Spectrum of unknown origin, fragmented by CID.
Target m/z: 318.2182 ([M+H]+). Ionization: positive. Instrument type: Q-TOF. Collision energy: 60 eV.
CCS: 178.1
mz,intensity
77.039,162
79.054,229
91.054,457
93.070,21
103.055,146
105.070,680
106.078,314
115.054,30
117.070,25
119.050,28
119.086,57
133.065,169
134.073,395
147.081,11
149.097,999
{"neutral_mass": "317.2103", "precursor_ion": "C18H28N3O2+", "fragments": "149.097 C10H13O+; 134.073 C7H8N3+; 106.078 C8H10+; 105.070 C8H9+; 91.054 C7H7+", "diagnostic_ions": "91.054 = benzyl/tropylium; 77.039 = phenyl", "formula": "C18H27N3O2", "rdbe": "7", "groups": "methoxy, tertiary amine, urea, benzene ring, piperidine", "smiles": "COc1c(C)cc(CN2CCCC(N3CCNC3=O)C2)cc1C"}
